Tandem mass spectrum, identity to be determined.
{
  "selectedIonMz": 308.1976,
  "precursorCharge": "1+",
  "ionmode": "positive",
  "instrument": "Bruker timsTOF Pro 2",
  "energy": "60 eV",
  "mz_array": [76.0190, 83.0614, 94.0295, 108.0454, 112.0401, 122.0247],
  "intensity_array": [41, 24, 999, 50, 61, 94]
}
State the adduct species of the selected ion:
[M+H]+
Mass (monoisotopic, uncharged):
307.1896
Peak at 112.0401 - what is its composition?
C5H6NO2+
Neutral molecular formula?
C16H25N3O3
Contained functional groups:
amide; alcohol; tertiary amine; pyridine; pyrrolidine
Connectivity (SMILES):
CN(C)C1CN(C(=O)c2ccc(OC(C)(C)C)cn2)CC1O
Name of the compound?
(3S,4S)-1-[5-(tert-butoxy)pyridine-2-carbonyl]-4-(dimethylamino)pyrrolidin-3-ol
